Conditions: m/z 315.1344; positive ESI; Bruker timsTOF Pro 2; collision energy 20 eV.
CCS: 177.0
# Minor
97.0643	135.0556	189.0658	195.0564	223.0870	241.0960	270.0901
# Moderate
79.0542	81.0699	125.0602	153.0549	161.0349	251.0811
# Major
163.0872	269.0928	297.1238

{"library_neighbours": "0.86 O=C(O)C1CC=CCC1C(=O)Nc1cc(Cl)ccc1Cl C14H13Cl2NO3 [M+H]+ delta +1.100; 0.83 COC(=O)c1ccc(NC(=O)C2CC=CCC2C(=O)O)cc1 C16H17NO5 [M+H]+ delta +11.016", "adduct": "[M+H]+", "formula": "C17H18N2O4", "precursor_ion": "C17H19N2O4+", "fragments": "297.1238 C17H17N2O3+; 269.0928 C15H13N2O3+; 163.0872 C9H11N2O+; 153.0549 C8H9O3+; 81.0699 C6H9+", "smiles": "CCOc1ccc(C#N)cc1NC(=O)C1CC=CCC1C(=O)O", "name": "6-[(5-cyano-2-ethoxyphenyl)carbamoyl]cyclohex-3-ene-1-carboxylic acid"}
